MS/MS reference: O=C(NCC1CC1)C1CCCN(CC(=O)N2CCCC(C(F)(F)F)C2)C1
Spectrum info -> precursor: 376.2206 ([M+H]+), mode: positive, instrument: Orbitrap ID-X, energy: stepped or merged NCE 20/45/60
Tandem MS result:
[(55.054 6), (84.081 9), (96.081 8), (98.060 7), (98.096 13), (112.076 5), (124.076 25), (126.091 13), (152.071 7), (152.107 13), (195.149 100), (376.220 43)]
